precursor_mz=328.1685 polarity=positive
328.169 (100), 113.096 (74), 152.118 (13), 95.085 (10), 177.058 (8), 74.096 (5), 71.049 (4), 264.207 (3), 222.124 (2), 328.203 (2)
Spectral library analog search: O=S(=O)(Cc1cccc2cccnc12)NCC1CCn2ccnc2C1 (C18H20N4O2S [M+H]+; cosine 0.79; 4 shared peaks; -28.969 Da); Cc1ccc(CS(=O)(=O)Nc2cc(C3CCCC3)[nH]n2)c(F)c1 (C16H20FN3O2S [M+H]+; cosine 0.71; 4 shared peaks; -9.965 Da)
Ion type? [M+H]+
What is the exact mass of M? 327.1617
Which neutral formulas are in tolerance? C13H27FNO5P (+0.4 ppm), C10H26ClN7OS (+1.3 ppm), C15H25N3O3S (-1.3 ppm), C9H26N7O2PS (+1.8 ppm); 17 CHNOPSFCl formulas within 5 ppm
Give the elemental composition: C15H25N3O3S
Formula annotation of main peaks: 152.118 C8H14N3+; 113.096 C7H13O+; 95.085 C7H11+
Calc. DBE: 5
SMILES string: O=S(=O)(CCC1CCCOC1)N1CCCC(c2ccn[nH]2)C1
Instrument: Orbitrap ID-X
CE: NCE 20
